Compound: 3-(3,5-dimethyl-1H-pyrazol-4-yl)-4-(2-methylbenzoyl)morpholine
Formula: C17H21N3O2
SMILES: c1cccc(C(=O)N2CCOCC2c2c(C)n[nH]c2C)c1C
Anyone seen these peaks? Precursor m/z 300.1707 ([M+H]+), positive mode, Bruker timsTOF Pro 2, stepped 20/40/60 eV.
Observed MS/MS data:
91.055 49 [C7H7+], 97.077 3 [C5H9N2+], 119.050 100 [C8H7O+], 139.087 7 [C7H11N2O+], 162.092 21 [C10H12NO+], 204.103 7 [C12H14NO2+], 300.172 48 [C17H22N3O2+]
CCS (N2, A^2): 172.8
